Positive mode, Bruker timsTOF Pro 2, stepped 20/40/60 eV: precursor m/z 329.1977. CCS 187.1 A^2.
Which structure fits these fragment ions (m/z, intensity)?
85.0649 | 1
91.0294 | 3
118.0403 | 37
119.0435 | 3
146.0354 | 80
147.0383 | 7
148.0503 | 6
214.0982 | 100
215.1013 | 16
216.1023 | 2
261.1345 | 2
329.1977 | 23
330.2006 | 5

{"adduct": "[M+H]+", "formula": "C18H24N4O2", "smiles": "COC1CC(N(C)C(=O)c2cnc3c(cnn3C3CCCC3)c2)C1"}
